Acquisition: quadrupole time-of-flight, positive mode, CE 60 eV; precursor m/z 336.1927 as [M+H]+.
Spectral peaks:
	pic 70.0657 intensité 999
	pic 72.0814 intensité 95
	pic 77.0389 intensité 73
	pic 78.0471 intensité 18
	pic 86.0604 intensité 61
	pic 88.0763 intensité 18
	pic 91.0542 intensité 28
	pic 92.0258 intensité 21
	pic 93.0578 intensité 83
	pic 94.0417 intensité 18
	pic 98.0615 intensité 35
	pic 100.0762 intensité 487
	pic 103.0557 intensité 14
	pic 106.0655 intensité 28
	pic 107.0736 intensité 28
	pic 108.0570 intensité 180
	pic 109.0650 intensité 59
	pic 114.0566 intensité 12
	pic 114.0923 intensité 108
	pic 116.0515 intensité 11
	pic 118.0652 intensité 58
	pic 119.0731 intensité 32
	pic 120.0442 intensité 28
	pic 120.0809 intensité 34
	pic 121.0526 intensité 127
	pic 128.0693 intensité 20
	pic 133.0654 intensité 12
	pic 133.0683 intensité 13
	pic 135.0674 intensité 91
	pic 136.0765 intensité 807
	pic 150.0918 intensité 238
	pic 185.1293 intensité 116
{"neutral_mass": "335.1845", "formula": "C17H25N3O4", "smiles": "O=C(Nc1cccc(OC)c1)C(C)N(C)CC(=O)N1CCOCC1"}
